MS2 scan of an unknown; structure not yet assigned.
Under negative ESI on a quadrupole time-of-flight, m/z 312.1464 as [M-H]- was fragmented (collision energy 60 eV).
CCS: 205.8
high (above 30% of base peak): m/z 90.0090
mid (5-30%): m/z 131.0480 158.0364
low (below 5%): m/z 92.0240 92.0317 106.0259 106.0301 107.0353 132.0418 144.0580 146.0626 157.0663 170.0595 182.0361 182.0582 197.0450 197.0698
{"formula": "C16H19N5O2", "groups": "amide, aniline nitrogen, nitrile, benzene ring, pyrazole", "smiles": "CCOC(CC)C(=O)Nc1ccc(-n2ncc(C#N)c2N)cc1"}
